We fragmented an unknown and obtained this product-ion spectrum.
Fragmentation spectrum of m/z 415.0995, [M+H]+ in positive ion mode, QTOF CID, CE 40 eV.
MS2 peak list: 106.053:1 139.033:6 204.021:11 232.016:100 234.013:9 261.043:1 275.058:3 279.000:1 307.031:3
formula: C20H19ClN4O2S
smiles: Cn1cc(C2CSCCN2C(=O)c2ccc(Oc3ccc(Cl)cn3)cc2)cn1
